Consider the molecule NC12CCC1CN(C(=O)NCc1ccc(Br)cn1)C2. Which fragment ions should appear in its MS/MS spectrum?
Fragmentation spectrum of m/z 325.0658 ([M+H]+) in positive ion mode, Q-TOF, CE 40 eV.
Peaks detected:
MZ:
77.0394; 79.0551; 90.0346; 96.0819; 97.0406; 113.1081; 169.9606; 187.9716; 212.9666
int:
2; 8; 2; 14; 14; 9; 100; 3; 24
